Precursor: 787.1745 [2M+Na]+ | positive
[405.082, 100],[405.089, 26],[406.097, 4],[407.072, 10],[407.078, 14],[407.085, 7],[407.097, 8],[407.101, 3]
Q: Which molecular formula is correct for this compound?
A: C18H20ClFN2O2S
Q: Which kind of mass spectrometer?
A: Bruker timsTOF Pro 2
Q: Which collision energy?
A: 20 eV
Q: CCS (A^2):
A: 260.2
